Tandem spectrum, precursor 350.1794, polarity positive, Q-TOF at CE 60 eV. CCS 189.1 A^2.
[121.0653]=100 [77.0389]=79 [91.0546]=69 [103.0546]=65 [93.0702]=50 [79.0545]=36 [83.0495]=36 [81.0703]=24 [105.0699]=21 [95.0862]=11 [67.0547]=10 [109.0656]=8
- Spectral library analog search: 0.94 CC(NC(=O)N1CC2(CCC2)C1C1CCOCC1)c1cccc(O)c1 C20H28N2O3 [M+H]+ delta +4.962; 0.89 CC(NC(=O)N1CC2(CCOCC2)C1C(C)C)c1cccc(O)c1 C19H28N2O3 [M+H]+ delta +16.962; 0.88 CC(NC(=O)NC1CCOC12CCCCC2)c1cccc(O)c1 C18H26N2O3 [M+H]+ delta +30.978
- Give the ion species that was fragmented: [M+H]+
- Which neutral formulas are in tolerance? C19H27NO3S (+2.7 ppm), C16H31NO3S2 (-6.9 ppm), C16H29ClFN3S (-9.6 ppm); 37 CHNOPSFCl formulas within 10 ppm
- What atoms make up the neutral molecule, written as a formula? C19H27NO3S
- Compound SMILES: C1CCCC12C(NC(C)c1ccc(S(C)(=O)=O)cc1)C1CCOC12
